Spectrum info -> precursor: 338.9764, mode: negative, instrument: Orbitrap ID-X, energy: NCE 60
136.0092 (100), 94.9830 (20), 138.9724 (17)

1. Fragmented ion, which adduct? [M-H]-
2. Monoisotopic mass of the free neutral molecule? 339.9840
3. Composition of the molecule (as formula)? C14H10Cl2N2O2S
4. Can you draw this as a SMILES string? Cc1nn(Cc2ccc(Cl)cc2Cl)c2sc(C(=O)O)cc12
